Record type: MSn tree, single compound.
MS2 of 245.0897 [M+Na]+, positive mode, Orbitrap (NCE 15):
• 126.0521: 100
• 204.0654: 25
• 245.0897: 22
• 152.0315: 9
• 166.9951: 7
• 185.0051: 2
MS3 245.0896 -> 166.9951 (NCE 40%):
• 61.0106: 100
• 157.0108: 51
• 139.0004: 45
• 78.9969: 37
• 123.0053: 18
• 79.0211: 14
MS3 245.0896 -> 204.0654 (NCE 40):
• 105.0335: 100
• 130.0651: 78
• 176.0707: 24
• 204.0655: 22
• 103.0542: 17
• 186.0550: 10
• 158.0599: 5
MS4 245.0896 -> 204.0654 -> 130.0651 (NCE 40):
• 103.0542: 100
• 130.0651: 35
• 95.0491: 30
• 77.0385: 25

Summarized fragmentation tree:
C11H14N2NaO3+ -(H4NNa)-> C11H10NO3+
Q: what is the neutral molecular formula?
C11H14N2O3
Write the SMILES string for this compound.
CC(C)(NC(=O)Nc1ccccc1)C(=O)O
